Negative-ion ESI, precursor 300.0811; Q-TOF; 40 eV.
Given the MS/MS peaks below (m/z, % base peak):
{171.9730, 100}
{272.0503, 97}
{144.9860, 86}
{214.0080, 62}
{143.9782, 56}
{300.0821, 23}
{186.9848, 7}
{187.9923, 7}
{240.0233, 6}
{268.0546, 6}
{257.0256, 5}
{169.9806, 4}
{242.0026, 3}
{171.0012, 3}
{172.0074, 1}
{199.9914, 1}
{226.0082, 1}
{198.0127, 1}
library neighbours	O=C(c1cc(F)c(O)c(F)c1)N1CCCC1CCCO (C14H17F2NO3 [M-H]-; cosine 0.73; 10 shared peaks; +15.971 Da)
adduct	[M-H]-
formula	C14H17ClFNO3
neutral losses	C2H4 (ethylene) to 272.0503
smiles	COC1(C(C)NC(=O)c2cc(F)c(O)c(Cl)c2)CCC1
